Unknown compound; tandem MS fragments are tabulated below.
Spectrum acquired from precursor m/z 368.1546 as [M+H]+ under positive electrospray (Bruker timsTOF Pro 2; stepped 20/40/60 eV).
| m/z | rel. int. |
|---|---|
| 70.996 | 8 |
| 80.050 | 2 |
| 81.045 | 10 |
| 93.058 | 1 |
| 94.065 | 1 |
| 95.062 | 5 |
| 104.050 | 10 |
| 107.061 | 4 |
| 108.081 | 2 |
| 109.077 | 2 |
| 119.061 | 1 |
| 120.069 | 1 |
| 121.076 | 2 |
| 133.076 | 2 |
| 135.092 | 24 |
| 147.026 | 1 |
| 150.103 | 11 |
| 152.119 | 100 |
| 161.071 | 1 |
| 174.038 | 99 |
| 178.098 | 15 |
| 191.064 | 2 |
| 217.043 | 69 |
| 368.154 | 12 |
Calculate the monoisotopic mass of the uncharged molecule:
367.1467
List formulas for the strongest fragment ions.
217.043 C11H9N2OS+; 178.098 C9H12N3O+; 174.038 C10H8NS+; 152.119 C8H14N3+; 150.103 C8H12N3+; 135.092 C8H11N2+; 104.050 C7H6N+; 81.045 C4H5N2+
What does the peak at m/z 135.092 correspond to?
C8H11N2+
Neutral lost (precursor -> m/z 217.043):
C8H13N3
Composition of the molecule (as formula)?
C19H21N5OS
How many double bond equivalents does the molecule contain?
12
Functional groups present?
urea; benzene ring; piperidine; pyrazole; thiazole
Can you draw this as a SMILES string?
O=C(NCc1csc(-c2ccccc2)n1)N1CCC(c2ccn[nH]2)CC1
